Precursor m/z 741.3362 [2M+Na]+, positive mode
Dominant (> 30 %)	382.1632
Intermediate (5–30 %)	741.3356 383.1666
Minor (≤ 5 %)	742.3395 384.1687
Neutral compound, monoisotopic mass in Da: 359.1733. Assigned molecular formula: C20H25NO5. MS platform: Bruker timsTOF Pro 2. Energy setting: 20 eV. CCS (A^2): 270.4.
